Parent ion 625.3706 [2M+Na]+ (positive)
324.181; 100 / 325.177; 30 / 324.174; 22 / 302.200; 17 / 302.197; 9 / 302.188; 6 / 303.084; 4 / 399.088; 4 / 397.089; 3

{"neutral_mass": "301.1903", "formula": "C16H23N5O", "fragments": "324.181 C16H23N5NaO+", "instrument": "Bruker timsTOF Pro 2", "collision_energy": "40 eV"}
